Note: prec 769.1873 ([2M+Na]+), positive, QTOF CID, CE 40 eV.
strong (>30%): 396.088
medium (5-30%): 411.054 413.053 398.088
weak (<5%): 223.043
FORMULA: C19H19NO5S
FRAGMENTS: 396.088 C19H19NNaO5S+
